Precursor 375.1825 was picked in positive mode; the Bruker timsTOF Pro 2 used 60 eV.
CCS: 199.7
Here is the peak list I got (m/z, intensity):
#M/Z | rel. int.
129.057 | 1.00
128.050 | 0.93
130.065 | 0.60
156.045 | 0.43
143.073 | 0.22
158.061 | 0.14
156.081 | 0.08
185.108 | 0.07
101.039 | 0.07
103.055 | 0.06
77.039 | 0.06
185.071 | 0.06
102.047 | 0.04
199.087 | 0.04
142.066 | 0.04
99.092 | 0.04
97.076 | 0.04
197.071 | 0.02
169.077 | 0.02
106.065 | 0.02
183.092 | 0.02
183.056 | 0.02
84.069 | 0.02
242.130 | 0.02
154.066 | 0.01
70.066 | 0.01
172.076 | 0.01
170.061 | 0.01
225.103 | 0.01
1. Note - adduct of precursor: [M+H]+
2. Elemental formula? C22H22N4O2
3. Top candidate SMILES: O=C(CN1CCN(C(=O)c2ccc3ncccc3c2)CC1)Nc1ccccc1
4. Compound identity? N-phenyl-2-[4-(quinoline-6-carbonyl)piperazin-1-yl]acetamide
